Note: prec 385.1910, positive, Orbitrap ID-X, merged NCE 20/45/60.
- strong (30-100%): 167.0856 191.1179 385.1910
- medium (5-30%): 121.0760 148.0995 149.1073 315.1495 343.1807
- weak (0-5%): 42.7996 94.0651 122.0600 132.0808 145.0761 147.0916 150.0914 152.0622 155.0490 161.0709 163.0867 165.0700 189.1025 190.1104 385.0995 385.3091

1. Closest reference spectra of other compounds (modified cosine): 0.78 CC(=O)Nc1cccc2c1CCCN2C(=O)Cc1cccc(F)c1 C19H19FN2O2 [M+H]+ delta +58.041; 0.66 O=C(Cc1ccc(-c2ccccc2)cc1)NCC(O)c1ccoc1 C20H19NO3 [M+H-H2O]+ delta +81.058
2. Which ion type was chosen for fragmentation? [M+H]+
3. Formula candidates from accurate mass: C25H24N2O2 (-0.1 ppm), C18H29F4O2P (-1.1 ppm), C14H27ClF2N6O2 (-3.9 ppm); 41 CHNOPSFCl formulas within 5 ppm
4. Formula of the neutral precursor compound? C25H24N2O2
5. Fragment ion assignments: 191.1179 C11H15N2O+; 167.0856 C13H11+; 149.1073 C9H13N2+
6. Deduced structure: CC(=O)N1CCCc2cc(NC(=O)Cc3ccc(-c4ccccc4)cc3)ccc21
